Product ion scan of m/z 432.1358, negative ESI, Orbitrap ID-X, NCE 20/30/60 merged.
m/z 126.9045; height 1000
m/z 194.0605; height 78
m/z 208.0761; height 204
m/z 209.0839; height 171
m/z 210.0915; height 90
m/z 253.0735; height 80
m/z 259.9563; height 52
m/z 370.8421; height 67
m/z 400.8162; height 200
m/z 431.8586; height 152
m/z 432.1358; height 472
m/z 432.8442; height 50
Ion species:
[M-H]-
Candidate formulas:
C17H28N3O6PS (-1.3 ppm), C26H24ClNO3 (-3.2 ppm), C14H30Cl2N5O4P (+4.2 ppm), C25H16FN7 (-4.7 ppm); 100 CHNOPSFCl formulas within 5 ppm
Which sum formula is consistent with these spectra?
C26H24ClNO3
Tentative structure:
O(c1ccc2ncc(C=CC(=O)O)c(C3CC3)c2c1)C(C)c1c(Cl)cccc1C1CC1
